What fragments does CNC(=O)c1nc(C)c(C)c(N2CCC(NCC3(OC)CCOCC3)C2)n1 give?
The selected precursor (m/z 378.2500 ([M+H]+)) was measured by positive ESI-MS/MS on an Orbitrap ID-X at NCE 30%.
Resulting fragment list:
181.1083/2%
205.1084/4%
231.1242/2%
233.1397/13%
250.1661/7%
346.2235/100%
378.2500/5%
